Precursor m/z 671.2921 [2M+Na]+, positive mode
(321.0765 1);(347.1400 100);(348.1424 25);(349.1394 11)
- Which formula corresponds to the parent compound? C16H24N2O3S
- Note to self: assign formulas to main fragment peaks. 347.1400 C16H24N2NaO3S+
- Instrument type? Bruker timsTOF Pro 2
- Energy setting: stepped 20/40/60 eV
- CCS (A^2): 251.6
